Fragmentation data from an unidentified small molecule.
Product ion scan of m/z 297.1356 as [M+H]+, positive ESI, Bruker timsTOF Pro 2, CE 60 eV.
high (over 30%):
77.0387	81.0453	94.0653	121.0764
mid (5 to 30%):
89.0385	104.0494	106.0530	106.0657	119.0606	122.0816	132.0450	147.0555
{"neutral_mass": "296.1273", "fragments": "121.0764 C7H9N2+, 94.0653 C6H8N+, 81.0453 C4H5N2+", "diagnostic_ions": "77.0387 = phenyl", "formula": "C16H16N4O2", "smiles": "O=C1NCc2ccc(NC(=O)C3CCn4cncc4C3)cc21"}
